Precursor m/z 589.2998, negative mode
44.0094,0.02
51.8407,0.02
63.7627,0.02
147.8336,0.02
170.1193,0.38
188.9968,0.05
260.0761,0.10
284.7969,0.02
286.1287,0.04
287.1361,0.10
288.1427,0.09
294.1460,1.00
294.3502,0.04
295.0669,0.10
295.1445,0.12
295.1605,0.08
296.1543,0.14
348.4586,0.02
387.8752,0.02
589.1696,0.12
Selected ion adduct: [2M-H]-. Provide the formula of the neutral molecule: C14H21N3O4. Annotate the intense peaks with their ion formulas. 294.1460 C14H20N3O4-; 170.1193 C9H16NO2-. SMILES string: CC1CCCC(OCC(=O)Nc2ccn(CC(=O)O)n2)C1. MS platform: Bruker timsTOF Pro 2. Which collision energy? 20/40/60 eV combined. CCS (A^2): 287.3.
